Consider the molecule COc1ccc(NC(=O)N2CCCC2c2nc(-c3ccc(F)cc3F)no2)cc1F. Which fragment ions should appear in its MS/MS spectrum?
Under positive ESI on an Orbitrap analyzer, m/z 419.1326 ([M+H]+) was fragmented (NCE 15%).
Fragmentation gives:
No.|m/e|INTENSITY %|assignment
1|70.0649|100|C4H8N+
2|181.0209|9|C8H3F2N2O+
3|237.1036|8|C12H14FN2O2+
4|250.0788|36|C12H10F2N3O+
5|252.0945|22|C12H12F2N3O+
6|419.1328|10|C20H18F3N4O3+
